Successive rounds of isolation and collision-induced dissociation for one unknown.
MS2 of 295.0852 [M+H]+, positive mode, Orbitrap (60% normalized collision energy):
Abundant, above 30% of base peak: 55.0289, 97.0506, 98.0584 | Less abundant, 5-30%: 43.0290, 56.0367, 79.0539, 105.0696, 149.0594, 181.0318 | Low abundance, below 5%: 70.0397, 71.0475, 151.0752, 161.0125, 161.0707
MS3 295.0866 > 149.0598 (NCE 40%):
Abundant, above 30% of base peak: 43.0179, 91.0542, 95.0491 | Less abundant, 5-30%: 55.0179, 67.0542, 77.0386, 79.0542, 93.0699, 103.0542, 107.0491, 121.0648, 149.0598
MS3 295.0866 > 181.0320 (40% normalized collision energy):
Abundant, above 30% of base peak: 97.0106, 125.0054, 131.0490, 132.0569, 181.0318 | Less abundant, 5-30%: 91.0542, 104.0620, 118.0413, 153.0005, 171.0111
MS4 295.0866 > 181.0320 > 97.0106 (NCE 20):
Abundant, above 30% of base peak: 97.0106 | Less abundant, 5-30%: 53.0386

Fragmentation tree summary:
C12H15N4O3S+ -(C3H6N4O)-> C9H9O2S+ -(C4H4O2)-> C5H5S+
Question: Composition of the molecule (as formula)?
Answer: C12H14N4O3S
Question: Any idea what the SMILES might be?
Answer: Cn1nncc1NS(=O)(=O)c1ccc2c(c1)CCCO2
